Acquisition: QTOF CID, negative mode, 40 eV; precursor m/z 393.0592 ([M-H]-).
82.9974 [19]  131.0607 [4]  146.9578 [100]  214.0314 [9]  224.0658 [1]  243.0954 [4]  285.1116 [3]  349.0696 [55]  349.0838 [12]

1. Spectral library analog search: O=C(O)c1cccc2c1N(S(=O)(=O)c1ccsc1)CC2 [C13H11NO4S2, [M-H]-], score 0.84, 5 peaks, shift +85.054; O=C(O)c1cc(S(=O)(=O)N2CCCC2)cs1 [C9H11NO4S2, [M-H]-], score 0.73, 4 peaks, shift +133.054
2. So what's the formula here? C17H18N2O5S2
3. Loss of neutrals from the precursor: CO2 (carbon dioxide) to 349.0696
4. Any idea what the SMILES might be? Cc1cccc(C(=O)N2CCCC2)c1NS(=O)(=O)c1csc(C(=O)O)c1
